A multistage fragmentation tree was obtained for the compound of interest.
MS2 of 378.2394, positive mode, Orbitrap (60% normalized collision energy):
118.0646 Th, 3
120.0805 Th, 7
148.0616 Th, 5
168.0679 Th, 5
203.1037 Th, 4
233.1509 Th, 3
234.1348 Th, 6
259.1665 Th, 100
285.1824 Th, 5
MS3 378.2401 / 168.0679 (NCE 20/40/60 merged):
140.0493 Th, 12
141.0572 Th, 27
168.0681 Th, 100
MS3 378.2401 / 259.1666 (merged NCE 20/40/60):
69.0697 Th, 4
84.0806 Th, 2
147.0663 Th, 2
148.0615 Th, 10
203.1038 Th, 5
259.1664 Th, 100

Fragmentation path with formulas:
C21H28N7+, minus C8H9N gives C13H19N6+
Which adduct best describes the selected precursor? [M+H]+
MolecularFormula: C21H27N7
Deduced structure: Cn1ncc2c(N3CCCCC3)nc(N3CCN(c4ccccc4)CC3)nc21
